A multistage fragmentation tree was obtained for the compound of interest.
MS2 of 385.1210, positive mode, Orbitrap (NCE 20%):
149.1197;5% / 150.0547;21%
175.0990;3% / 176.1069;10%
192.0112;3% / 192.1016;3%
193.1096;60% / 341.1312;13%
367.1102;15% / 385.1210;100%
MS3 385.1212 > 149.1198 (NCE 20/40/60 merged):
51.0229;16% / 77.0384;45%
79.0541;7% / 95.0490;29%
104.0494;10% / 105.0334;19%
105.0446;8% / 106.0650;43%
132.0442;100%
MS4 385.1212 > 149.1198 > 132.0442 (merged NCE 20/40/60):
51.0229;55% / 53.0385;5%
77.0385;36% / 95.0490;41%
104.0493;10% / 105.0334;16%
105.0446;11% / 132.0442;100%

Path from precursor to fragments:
C20H21N2O4S+ -(C10H6NO4S)-> C10H15N+
1. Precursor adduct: [M+H]+
2. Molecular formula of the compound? C20H20N2O4S
3. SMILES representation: CCCCN(c1ccccc1C(=O)O)S(=O)(=O)c1cccc2cccnc12
